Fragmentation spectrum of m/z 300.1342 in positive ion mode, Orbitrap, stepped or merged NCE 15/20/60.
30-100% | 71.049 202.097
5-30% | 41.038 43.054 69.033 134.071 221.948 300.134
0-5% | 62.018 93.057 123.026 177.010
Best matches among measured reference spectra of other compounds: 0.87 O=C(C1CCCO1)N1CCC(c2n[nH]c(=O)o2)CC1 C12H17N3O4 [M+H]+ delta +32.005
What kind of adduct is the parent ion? [M+H]+
How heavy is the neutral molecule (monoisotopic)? 299.1270
What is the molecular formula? C16H17N3O3
Composition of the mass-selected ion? C16H18N3O3+
Label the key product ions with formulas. 202.097 C11H12N3O+; 134.071 C7H8N3+; 71.049 C4H7O+; 43.054 C3H7+; 41.038 C3H5+
Top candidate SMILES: O=C(Nc1cccc(-c2noc(C3CCCO3)n2)c1)C1CC1
